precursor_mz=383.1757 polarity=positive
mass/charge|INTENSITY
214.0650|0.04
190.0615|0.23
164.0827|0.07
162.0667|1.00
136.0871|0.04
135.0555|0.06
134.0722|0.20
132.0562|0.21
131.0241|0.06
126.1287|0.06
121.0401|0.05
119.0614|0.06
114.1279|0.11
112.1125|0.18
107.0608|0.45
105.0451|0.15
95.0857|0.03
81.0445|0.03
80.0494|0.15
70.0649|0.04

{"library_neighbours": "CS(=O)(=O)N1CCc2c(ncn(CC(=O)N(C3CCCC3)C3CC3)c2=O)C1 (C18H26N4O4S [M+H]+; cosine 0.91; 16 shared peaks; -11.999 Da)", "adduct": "[M+H]+", "formula": "C17H26N4O4S", "precursor_ion": "C17H27N4O4S+", "groups": "amide, sulfonamide, piperidine, pyrimidine", "smiles": "C1(C)CCCC(C)N1C(=O)Cn1cnc2c(c1=O)CCN(S(C)(=O)=O)C2", "name": "3-[2-(2,6-dimethylpiperidin-1-yl)-2-oxoethyl]-7-methanesulfonyl-3H,4H,5H,6H,7H,8H-pyrido[3,4-d]pyrimidin-4-one", "instrument": "Bruker timsTOF Pro 2", "collision_energy": "60 eV", "ccs": "195.4"}
